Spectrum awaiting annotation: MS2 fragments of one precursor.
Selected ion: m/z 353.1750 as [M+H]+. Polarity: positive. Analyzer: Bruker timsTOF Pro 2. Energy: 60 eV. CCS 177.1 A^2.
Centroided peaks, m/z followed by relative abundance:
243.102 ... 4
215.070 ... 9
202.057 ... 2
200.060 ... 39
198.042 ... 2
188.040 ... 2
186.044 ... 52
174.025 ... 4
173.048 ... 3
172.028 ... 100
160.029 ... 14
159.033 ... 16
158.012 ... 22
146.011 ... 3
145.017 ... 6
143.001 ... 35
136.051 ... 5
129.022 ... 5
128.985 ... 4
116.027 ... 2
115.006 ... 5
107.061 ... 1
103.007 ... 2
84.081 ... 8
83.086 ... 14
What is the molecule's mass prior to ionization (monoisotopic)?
352.1666
Report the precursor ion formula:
C17H26ClN4O2+
Which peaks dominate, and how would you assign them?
200.060 C8H11ClN3O+; 186.044 C7H9ClN3O+; 172.028 C6H7ClN3O+
Deduce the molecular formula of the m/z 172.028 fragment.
C6H7ClN3O+
What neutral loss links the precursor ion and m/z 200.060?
C9H15NO
Chemical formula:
C17H25ClN4O2
Degree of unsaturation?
7
Functional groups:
amide, methoxy, aniline nitrogen, pyrimidine, aryl chloride
Predicted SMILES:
COc1ncc(Cl)c(N2CCCN(C(=O)CC3CCCC3)CC2)n1
